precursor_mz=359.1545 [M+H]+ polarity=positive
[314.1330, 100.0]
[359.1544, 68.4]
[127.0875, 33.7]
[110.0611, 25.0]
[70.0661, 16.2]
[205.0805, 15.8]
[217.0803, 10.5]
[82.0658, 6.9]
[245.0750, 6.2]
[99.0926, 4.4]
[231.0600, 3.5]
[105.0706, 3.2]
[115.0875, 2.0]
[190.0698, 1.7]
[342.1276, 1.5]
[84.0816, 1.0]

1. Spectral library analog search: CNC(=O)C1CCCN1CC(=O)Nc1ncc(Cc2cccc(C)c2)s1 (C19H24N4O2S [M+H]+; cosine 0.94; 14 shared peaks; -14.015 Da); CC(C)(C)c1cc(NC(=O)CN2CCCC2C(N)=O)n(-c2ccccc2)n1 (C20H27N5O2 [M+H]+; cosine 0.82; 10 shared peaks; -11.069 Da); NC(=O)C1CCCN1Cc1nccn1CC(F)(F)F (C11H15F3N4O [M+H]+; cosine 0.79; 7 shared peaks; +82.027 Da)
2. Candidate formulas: C14H25ClF2N2O4 (+0.4 ppm), C16H27N2O3PS (-2.2 ppm), C18H22N4O2S (+2.4 ppm), C25H23Cl (-4.5 ppm); 77 CHNOPSFCl formulas within 10 ppm
3. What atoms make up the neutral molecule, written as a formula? C18H22N4O2S
4. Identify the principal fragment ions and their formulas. 314.1330 C17H20N3OS+, 127.0875 C6H11N2O+, 110.0611 C6H8NO+
5. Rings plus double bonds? 10
6. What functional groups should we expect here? amide; tertiary amine; benzene ring; pyrrolidine; thiazole
7. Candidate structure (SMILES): Cc1cccc(Cc2cnc(NC(=O)CN3CCCC3C(N)=O)s2)c1
8. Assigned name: 1-[({5-[(3-methylphenyl)methyl]-1,3-thiazol-2-yl}carbamoyl)methyl]pyrrolidine-2-carboxamide
9. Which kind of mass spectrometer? Bruker timsTOF Pro 2
10. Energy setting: 20/40/60 eV combined
11. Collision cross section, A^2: 190.0
